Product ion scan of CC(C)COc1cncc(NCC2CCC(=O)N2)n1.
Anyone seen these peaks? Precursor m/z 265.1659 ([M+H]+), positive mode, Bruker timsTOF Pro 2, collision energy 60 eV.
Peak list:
**ABUNDANT** 81.0444 [C4H5N2+]; 95.0605 [C5H7N2+]; 96.0322 [C4H4N2O+]; 108.0562 [C5H6N3+]; 120.0555 [C6H6N3+]
**LESS ABUNDANT** 67.0291 [C3H3N2+]; 68.0494 [C4H6N+]; 70.0651 [C4H8N+]; 78.0336 [C5H4N+]; 80.0491 [C5H6N+]; 93.0451 [C5H5N2+]; 95.0247 [C4H3N2O+]; 96.0551 [C4H6N3+]; 110.0719 [C5H8N3+]; 112.0507 [C4H6N3O+]; 164.0817 [C8H10N3O+]
